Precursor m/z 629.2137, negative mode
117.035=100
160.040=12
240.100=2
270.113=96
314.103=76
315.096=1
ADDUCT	[2M-H]-
FORMULA	C17H17NO5
FRAGMENTS	314.103 C17H16NO5-; 270.113 C16H16NO3-; 160.040 C9H6NO2-; 117.035 C8H5O-
RDBE	10
GROUPS	carboxylic acid, amide, benzene ring, pyrrolidine, furan
SMILES	C1COCC2CN(C(=O)c3coc4ccccc34)CC12C(=O)O
INSTRUMENT	Bruker timsTOF Pro 2
COLLISION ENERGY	60 eV
CCS	243.0
